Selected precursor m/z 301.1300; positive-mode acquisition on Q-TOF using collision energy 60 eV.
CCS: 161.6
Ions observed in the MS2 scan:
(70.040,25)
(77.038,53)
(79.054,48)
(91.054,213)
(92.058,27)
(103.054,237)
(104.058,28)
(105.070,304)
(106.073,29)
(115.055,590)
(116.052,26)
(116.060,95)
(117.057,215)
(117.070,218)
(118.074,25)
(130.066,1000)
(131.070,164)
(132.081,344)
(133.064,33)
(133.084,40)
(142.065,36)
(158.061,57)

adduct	[M+H]+
neutral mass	300.1222
formula	C15H16N4O3
rdbe	10
groups	carboxylic acid, amide, benzene ring
smiles	O=C(O)C1CN(C(=O)CCn2cncn2)Cc2ccccc21
name	2-[3-(1H-1,2,4-triazol-1-yl)propanoyl]-1,2,3,4-tetrahydroisoquinoline-4-carboxylic acid
